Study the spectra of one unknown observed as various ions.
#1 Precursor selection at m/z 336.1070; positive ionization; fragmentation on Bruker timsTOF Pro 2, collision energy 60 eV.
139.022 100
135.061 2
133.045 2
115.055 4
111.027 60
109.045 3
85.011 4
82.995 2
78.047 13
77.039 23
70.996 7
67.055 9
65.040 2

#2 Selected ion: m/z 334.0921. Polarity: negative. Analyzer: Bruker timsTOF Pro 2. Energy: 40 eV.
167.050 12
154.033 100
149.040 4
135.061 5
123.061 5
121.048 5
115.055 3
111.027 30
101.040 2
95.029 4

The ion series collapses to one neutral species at 335.0997 from 336.1070 as [M+H]+, 335.0994 from 334.0921 as [M-H]-.
{"formula": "C17H18FNO3S", "fragments": "from the [M+H]+ precursor, 139.022 C7H7OS+; 111.027 C6H7S+; 109.045 C7H6F+; 78.047 C6H6+", "smiles": "Cc1cc(C(=O)NCC(Cc2cccc(F)c2)C(=O)O)c(C)s1"}
